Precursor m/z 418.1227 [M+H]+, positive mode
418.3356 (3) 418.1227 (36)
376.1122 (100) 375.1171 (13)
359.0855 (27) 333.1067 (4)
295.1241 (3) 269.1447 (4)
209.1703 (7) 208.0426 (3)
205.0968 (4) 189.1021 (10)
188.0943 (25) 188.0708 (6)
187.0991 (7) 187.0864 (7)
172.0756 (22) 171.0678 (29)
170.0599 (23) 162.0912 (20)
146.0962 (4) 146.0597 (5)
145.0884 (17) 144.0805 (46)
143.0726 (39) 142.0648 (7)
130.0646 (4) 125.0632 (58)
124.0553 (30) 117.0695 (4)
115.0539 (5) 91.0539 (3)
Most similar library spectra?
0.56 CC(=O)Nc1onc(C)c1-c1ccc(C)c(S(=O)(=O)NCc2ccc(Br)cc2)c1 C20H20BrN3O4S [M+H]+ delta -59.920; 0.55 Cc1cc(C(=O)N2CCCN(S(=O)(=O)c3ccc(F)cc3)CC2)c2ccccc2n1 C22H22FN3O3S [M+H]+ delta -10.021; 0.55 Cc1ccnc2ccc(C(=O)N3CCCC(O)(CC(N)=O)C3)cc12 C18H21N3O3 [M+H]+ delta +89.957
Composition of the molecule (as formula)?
C20H20FN3O4S
Precursor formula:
C20H21FN3O4S+
DBE:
12
State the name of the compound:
N-(4-{3-[(4-FLUORO-2-METHYLPHENYL)SULFAMOYL]-4-METHYLPHENYL}-3-METHYL-1,2-OXAZOL-5-YL)ACETAMIDE
Structure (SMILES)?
CC(=O)Nc1onc(C)c1-c1ccc(C)c(S(=O)(=O)Nc2ccc(F)cc2C)c1
Instrument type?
Orbitrap ID-X
CE:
NCE 15/20/60 merged
